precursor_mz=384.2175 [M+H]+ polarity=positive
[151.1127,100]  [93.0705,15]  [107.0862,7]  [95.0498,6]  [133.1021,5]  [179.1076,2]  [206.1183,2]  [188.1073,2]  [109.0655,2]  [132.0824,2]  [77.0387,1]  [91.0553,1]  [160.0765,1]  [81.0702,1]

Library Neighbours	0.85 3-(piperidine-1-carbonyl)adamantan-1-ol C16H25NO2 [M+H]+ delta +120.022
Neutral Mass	383.2097
Candidate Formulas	C17H35Cl2N3O2 (-1.1 ppm), C23H29NO4 (+1.5 ppm), C21H28F3NO2 (+7.9 ppm); 46 CHNOPSFCl formulas within 10 ppm
Formula	C23H29NO4
Smiles	CC(OC(=O)C12CC3CC(CC(O)(C3)C1)C2)C(=O)N1CCCc2ccccc21
Instrument	Bruker timsTOF Pro 2
Collision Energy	40 eV
Ccs	197.0
